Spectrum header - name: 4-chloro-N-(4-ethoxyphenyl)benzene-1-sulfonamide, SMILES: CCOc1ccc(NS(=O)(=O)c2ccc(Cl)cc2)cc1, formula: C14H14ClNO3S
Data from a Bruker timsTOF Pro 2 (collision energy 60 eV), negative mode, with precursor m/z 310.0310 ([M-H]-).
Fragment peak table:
111.0006 <100> 126.9951 <6> 174.9630 <14>
Ion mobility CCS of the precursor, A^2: 171.9
